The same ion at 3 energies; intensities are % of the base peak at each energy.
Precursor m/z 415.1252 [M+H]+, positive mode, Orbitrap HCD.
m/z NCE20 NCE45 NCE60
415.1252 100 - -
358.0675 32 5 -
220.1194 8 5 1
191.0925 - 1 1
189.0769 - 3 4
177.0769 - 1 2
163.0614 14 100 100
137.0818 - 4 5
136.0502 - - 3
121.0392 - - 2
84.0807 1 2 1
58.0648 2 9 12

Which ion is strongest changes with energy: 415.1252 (C17H19ClF3N6O+) at the low end, 163.0614 (C7H7N4O+) at the high end.
Fragments	358.0675 C14H12ClF3N5O+; 163.0614 C7H7N4O+; 58.0648 C3H8N+
Formula	C17H18ClF3N6O
Smiles	CN1CCN(c2ncc(NC(=O)Nc3ccc(Cl)c(C(F)(F)F)c3)cn2)CC1
